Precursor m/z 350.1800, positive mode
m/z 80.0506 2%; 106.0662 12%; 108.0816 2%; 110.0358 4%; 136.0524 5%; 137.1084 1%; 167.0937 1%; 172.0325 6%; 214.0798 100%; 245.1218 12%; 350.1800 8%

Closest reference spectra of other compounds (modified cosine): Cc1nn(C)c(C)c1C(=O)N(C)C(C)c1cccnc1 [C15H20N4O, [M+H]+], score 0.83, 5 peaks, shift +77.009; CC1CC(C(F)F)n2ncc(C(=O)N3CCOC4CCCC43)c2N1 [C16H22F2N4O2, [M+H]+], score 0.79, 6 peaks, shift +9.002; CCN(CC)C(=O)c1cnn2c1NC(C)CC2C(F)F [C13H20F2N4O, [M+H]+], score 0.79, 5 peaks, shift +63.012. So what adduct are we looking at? [M+H]+. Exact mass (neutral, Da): 349.1714. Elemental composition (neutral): C17H21F2N5O. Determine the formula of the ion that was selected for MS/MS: C17H22F2N5O+. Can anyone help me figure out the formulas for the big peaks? 245.1218 C10H15F2N4O+, 214.0798 C9H10F2N3O+, 172.0325 C6H4F2N3O+, 136.0524 C6H6N3O+, 110.0358 C4H4N3O+. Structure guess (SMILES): CC1CC(C(F)F)n2ncc(C(=O)N(C)C(C)c3cccnc3)c2N1. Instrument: Bruker timsTOF Pro 2. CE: 20/40/60 eV combined.
